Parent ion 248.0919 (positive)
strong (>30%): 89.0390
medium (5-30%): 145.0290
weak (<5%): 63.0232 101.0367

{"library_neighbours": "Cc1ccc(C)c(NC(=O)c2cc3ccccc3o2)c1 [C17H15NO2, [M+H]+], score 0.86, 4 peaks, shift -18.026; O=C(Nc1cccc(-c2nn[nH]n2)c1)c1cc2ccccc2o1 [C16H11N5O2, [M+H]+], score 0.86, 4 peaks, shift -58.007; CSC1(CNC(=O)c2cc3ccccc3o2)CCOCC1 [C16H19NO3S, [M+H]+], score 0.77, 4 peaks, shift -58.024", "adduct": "[M+H]+", "neutral_mass": "247.0845", "candidate_formulas": "C13H13NO4 (+0.7 ppm), C10H14FNO5 (-4.0 ppm), C8H13F4NO3 (+5.9 ppm), C14H14FNS (+6.2 ppm); 13 CHNOPSFCl formulas within 10 ppm", "formula": "C13H13NO4", "groups": "carboxylic acid; amide; benzene ring; furan", "smiles": "C(CCNC(=O)c1cc2ccccc2o1)C(=O)O", "instrument": "Bruker timsTOF Pro 2", "collision_energy": "60 eV", "ccs": "153.4"}
